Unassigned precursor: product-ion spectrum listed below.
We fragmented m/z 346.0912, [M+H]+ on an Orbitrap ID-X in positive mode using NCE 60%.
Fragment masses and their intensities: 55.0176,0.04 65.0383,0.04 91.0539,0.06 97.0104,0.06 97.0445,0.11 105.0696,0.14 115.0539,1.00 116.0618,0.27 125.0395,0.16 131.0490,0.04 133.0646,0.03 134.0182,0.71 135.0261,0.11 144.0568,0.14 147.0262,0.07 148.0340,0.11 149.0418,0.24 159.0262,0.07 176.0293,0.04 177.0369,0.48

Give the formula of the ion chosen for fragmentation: C18H17FNO3S+
Label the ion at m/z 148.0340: C9H8S+
Anyone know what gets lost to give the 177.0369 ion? C8H8FNO2
Write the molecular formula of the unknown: C18H16FNO3S
Proposed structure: O=C(COc1ccccc1F)NCCc1ccc(-c2ccoc2)s1
